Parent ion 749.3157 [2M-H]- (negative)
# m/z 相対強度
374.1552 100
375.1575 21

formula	C19H25N3O3S
rdbe	9
instrument	Bruker timsTOF Pro 2
collision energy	40 eV
ccs	270.1
